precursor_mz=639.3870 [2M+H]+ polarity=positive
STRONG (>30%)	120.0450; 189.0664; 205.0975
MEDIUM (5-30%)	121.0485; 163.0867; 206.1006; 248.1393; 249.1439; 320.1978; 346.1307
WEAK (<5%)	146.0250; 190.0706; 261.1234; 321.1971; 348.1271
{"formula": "C17H25N3O3", "fragments": "320.1978 C17H26N3O3+, 248.1393 C13H18N3O2+, 205.0975 C11H13N2O2+, 189.0664 C10H9N2O2+, 120.0450 C7H6NO+", "smiles": "CC(C)NC(=O)Nc1ccc(C(=O)N2CCOCC2(C)C)cc1", "instrument": "Bruker timsTOF Pro 2", "collision_energy": "60 eV", "ccs": "261.8"}
